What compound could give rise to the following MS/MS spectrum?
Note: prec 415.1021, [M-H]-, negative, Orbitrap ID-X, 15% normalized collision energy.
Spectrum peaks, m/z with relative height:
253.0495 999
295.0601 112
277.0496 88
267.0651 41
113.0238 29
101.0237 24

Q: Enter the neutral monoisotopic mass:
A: 416.1107
Q: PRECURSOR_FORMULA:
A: C21H19O9-
Q: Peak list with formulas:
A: 295.0601 C17H11O5-, 277.0496 C17H9O4-, 267.0651 C16H11O4-, 253.0495 C15H9O4-
Q: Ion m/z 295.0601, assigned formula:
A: C17H11O5-
Q: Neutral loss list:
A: C6H10O5 (an anhydrohexose) to 253.0495
Q: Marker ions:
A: 113.0238 = hexuronic-acid or hexose ring fragment
Q: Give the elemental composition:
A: C21H20O9
Q: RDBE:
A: 12
Q: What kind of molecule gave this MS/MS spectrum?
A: Anthracenes
Q: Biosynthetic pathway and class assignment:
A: Polyketides > Polycyclic aromatic polyketides
Q: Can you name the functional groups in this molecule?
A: ketone; phenol; alcohol; glycoside; benzene ring
Q: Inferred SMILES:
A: Cc1cc(O)c2c(c1)C(=O)c1cccc(OC3OC(CO)C(O)C(O)C3O)c1C2=O
Q: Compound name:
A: Chrysophanol-8-O-beta-D-glucopyranoside
